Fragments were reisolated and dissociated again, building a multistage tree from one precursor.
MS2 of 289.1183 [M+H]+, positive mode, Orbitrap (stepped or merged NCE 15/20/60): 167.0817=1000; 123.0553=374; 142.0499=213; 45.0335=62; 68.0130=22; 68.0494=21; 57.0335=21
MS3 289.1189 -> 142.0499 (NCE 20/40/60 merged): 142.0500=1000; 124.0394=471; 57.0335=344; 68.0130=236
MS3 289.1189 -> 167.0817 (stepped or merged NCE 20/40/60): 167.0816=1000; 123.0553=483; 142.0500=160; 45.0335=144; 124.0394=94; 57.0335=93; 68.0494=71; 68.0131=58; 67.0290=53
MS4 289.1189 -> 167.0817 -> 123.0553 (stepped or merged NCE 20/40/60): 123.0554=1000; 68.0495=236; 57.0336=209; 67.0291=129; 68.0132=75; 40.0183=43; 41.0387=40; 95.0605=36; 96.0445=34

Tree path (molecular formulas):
C15H17N2O4+ -(C7H6O2)-> C8H11N2O2+ -(C2H4O)-> C6H7N2O+
Determine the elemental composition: C15H16N2O4. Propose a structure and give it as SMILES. O1CCN(C(=O)c2ncoc2CC)Cc2ccc(O)cc21.
